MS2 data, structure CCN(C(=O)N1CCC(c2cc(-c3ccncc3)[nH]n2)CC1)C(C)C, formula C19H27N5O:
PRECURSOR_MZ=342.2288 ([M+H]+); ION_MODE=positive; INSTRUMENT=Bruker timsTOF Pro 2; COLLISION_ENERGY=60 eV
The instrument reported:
184.088 100; 185.095 91; 172.088 91; 105.046 53; 255.125 42; 198.103 35; 79.043 24; 229.146 24; 143.074 24; 156.082 21; 199.102 17; 227.130 16; 144.081 15; 212.119 14; 80.050 13; 81.059 13; 146.072 11; 117.058 11; 159.083 10
